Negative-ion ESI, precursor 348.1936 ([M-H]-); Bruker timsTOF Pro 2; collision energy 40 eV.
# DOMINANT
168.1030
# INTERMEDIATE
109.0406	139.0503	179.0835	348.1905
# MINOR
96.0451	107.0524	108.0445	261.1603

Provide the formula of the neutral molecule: C18H27N3O4
Q: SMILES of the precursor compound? Cc1noc(C2CC(O)C(CNC(=O)C3(C4CC4)CCOCC3)C2)n1
